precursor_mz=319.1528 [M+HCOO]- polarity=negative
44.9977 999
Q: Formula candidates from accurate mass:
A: C13H18N6O (+1.4 ppm), C13H26N2S2 (+3.1 ppm), C12H22F4O2 (-3.6 ppm); 7 CHNOPSFCl formulas within 5 ppm
Q: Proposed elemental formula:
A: C13H18N6O
Q: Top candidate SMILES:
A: CC(C)(NC(N)=O)c1cn(CCc2cccnc2)nn1
Q: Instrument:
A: Orbitrap ID-X
Q: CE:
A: 60% (normalized)
